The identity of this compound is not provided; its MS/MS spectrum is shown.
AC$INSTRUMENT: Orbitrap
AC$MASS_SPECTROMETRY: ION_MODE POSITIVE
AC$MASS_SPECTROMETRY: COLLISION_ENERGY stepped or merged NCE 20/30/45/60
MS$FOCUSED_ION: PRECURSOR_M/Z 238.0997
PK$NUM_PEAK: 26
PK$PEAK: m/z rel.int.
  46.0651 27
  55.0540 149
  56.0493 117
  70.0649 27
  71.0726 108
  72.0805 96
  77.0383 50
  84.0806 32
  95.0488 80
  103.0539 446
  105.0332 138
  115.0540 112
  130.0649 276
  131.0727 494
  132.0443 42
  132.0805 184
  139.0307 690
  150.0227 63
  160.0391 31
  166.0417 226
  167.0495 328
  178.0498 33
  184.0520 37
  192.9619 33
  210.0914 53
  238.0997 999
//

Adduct [M+H-H2O]+ -> M = 238.0997 + 17.0033 = 255.1030 Da
formula_candidates=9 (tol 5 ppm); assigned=C13H18ClNO2; error=+1.5 ppm; rdbe=5
Going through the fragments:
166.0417 C9H9ClN+, loss of C4H8O
139.0307 C8H8Cl+, loss of C5H9NO
132.0805 C9H10N+, loss of C4H7ClO
131.0727 C9H9N+, loss of C4H8ClO
130.0649 C9H8N+, loss of C4H9ClO
105.0332 C7H5O+, loss of C6H12ClN
103.0539 C8H7+, loss of C5H10ClNO
56.0493 C3H6N+, loss of C10H11ClO
55.0540 C4H7+, loss of C9H10ClNO
Identified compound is Radafaxine; C13H18ClNO2; CC1NC(C)(C)COC1(O)c1cccc(Cl)c1
